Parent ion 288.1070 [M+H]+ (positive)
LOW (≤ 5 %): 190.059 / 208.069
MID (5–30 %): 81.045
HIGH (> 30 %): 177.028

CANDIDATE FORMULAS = C11H12F3N5O (+1.1 ppm), C8H22ClN5S2 (-2.8 ppm), C13H21NO2S2 (-5.7 ppm); 28 CHNOPSFCl formulas within 10 ppm
FORMULA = C11H12F3N5O
FRAGMENTS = 208.069 C7H9F3N3O+, 177.028 C6H4F3N2O+
SMILES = CN(Cc1cc[nH]n1)C(=O)c1ccn(CC(F)(F)F)n1
INSTRUMENT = Bruker timsTOF Pro 2
COLLISION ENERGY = 40 eV
CCS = 158.8
